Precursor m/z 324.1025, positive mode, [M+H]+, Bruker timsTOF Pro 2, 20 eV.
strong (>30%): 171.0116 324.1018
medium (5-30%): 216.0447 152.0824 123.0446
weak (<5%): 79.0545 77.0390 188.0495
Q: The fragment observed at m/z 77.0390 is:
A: C6H5+
Q: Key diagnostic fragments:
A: 77.0390 = phenyl
Q: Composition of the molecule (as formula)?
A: C14H17N3O4S
Q: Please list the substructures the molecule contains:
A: methoxy, sulfonamide, benzene ring, pyrrolidine
Q: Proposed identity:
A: 5-[1-(2-methoxybenzenesulfonyl)pyrrolidin-3-yl]-3-methyl-1,2,4-oxadiazole
Q: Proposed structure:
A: O(C)c1ccccc1S(=O)(=O)N1CCC(c2nc(C)no2)C1
